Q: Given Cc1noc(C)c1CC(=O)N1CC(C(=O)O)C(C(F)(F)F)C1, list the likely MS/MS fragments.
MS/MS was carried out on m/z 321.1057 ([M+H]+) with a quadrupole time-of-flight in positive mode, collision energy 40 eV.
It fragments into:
m/z 91.036;6 | 98.040;9 | 109.026;5 | 110.060;43 | 118.046;5 | 137.022;18 | 138.053;100 | 144.026;6 | 166.048;32 | 192.028;13 | 210.039;5 | 321.106;6.
CCS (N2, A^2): 168.2
